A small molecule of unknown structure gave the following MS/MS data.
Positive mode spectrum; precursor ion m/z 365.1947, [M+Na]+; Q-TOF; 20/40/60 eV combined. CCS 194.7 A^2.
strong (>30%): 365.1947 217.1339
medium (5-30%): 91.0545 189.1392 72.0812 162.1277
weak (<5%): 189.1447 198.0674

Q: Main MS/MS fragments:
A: 217.1339 C13H17N2O+, 189.1392 C12H17N2+, 91.0545 C7H7+, 72.0812 C4H10N+
Q: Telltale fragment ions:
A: 91.0545 = benzyl/tropylium
Q: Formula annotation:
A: C19H26N4O2
Q: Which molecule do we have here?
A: 1-benzyl-3-{[(5-tert-butyl-1,2,4-oxadiazol-3-yl)methyl](methyl)amino}pyrrolidin-2-one
Q: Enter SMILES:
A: CN(Cc1noc(C(C)(C)C)n1)C1CCN(Cc2ccccc2)C1=O
